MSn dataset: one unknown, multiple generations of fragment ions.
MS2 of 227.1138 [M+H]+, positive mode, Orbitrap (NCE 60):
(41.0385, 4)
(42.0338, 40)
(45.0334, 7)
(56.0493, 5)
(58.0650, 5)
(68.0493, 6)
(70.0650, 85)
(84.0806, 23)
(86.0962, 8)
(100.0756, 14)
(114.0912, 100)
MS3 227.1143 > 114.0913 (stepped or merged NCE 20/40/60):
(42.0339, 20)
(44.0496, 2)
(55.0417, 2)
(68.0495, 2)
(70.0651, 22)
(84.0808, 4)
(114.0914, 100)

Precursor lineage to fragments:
C9H15N4O3+ -(C3H3N3O2)-> C6H12NO+
{"formula": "C9H14N4O3", "class": "Imidazoles", "smiles": "O=[N+]([O-])c1cncn1CCN1CCOCC1", "name": "Nimorazole"}
